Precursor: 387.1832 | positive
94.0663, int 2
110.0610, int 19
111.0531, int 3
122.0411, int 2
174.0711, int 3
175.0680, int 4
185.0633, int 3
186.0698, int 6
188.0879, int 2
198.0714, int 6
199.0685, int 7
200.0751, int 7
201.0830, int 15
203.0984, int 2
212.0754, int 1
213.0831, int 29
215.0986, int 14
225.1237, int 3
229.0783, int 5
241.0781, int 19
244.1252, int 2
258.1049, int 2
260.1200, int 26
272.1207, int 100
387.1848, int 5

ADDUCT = [M+H]+
CANDIDATE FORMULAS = C20H23FN4O3 (+1.3 ppm), C23H30OS2 (+5.5 ppm), C13H28FN4O6P (+7.4 ppm); 91 CHNOPSFCl formulas within 10 ppm
FORMULA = C20H23FN4O3
SMILES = CN1C(=O)CC(CNC(=O)C2CCCO2)C1c1cnn(-c2ccc(F)cc2)c1
INSTRUMENT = Bruker timsTOF Pro 2
COLLISION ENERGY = 20/40/60 eV combined
CCS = 199.8
